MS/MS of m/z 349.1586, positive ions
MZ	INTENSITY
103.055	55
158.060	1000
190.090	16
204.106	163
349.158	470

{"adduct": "[M+H]+", "formula": "C18H24N2O3S", "fragments": "204.106 C9H18NO2S+; 158.060 C10H8NO+", "smiles": "CN(Cc1ncc(-c2ccccc2)o1)C1CCCCC1S(C)(=O)=O", "instrument": "Bruker timsTOF Pro 2", "collision_energy": "20 eV", "ccs": "182.8"}
